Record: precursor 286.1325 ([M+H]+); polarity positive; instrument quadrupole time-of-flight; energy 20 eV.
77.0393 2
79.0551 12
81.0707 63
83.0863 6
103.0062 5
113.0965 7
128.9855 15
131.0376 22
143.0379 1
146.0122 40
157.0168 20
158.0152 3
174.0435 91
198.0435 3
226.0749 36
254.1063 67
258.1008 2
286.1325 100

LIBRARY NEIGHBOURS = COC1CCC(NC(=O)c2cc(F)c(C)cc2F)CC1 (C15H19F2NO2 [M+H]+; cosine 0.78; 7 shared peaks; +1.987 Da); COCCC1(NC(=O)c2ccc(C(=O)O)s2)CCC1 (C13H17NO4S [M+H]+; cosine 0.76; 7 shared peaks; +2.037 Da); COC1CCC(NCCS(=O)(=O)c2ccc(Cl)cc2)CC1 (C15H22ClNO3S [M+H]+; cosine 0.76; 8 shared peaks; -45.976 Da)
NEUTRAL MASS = 285.1244
CANDIDATE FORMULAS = C13H20ClN3O2 (+2.9 ppm), C11H24FNO2S2 (+6.9 ppm), C8H18ClF2N7 (-9.8 ppm); 23 CHNOPSFCl formulas within 10 ppm
FORMULA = C13H20ClN3O2
PRECURSOR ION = C13H21ClN3O2+
FRAGMENTS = 254.1063 C12H17ClN3O+; 174.0435 C6H9ClN3O+; 81.0707 C6H9+
RDBE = 5
SMILES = CCn1ncc(Cl)c1C(=O)NC1(CCOC)CCC1
